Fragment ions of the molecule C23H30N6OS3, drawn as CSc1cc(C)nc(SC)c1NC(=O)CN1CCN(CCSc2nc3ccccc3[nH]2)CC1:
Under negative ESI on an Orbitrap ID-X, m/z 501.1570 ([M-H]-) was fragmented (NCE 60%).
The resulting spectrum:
46.996  5 CH3S-, 117.045  9 C7H5N2-, 133.040  3, 148.010  16 C7H4N2S-, 149.017  100 C7H5N2S-, 163.033  7 C8H7N2S-,
164.005  7, 169.997  15, 175.033  6 C9H7N2S-, 179.028  9 C8H7N2OS-, 184.013  2 C7H8N2S2-, 185.021  6 C7H9N2S2-,
195.977  2, 211.000  3 C8H7N2OS2-
